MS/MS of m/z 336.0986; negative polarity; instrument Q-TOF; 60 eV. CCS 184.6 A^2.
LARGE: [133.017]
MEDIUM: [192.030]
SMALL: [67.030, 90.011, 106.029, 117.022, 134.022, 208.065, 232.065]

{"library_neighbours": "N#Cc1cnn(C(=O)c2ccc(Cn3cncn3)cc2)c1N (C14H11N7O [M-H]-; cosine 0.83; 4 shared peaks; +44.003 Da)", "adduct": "[M-H]-", "candidate_formulas": "C18H15N3O4 (-1.1 ppm), C11H21ClN5O3P (-3.5 ppm), C10H20ClN7O2S (-8.6 ppm); 71 CHNOPSFCl formulas within 10 ppm", "formula": "C18H15N3O4", "fragments": "192.030 C9H6NO4-; 133.017 C7H3NO2-; 117.022 C7H3NO-; 67.030 C3H3N2-", "smiles": "COC(=O)c1ccc(NC(=O)c2cccc(-n3ccnc3)c2)c(O)c1", "name": "methyl 3-hydroxy-4-[3-(1H-imidazol-1-yl)benzamido]benzoate"}
